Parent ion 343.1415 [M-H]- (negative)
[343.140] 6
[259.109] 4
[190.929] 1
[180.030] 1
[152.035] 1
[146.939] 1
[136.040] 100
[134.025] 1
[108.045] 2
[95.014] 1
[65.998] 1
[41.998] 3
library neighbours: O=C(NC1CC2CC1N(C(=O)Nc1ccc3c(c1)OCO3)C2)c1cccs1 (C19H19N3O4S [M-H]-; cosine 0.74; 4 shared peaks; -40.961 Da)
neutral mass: 344.1485
formula: C17H20N4O4
precursor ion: C17H19N4O4-
diagnostic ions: 41.998 = cyanate
smiles: Cc1noc(C2(NC(=O)Nc3ccc4c(c3)OCO4)CCCCC2)n1
instrument: Orbitrap ID-X
collision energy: NCE 20%
